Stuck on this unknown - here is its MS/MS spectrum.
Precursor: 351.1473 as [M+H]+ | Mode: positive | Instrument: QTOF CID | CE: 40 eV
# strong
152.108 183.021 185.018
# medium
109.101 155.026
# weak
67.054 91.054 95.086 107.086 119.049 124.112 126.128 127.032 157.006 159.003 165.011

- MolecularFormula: C18H23ClN2O3
- Give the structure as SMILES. O=C(NCc1cc(Cl)c2c(c1)OCCO2)N1CCC2(CCCC2)C1
